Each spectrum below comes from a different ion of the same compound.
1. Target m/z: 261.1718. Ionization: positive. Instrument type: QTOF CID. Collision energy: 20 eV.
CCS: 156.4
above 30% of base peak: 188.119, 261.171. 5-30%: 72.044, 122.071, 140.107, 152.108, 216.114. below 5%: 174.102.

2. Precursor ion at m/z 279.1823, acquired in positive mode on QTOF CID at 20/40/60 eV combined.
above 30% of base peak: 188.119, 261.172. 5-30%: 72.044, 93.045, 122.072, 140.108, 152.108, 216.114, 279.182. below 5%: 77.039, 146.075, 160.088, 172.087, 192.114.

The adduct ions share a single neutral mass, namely 278.1751 from 261.1718 as [M+H-H2O]+, 278.1750 from 279.1823 as [M+H]+.
{"formula": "C14H22N4O2", "fragments": "from the [M+H]+ precursor, 261.172 C14H21N4O+, 188.119 C11H14N3+, 140.108 C8H14NO+, 122.072 C6H8N3+, 93.045 C5H5N2+", "smiles": "Cc1nccnc1N1CCCC(O)(CC(=O)N(C)C)C1"}
